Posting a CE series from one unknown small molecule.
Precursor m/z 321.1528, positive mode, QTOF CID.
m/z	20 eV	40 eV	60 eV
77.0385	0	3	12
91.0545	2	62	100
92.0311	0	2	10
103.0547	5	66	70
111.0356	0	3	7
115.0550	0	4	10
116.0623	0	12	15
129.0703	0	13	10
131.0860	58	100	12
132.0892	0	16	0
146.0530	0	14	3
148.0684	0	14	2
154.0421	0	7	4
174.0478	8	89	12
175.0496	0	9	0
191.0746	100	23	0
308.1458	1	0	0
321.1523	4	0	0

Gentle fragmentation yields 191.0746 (C6H9F2N4O+) as the main ion, while stronger fragmentation makes 91.0545 (C7H7+) the main ion.
adduct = [M+H]+
fragments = 191.0746 C6H9F2N4O+; 174.0478 C6H6F2N3O+; 148.0684 C5H8F2N3+; 146.0530 C5H6F2N3+; 131.0860 C10H11+; 129.0703 C10H9+; 103.0547 C8H7+; 91.0545 C7H7+
formula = C16H18F2N4O
smiles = O=C(Nc1cnn(CC(F)F)c1)NC1(c2ccccc2)CCC1
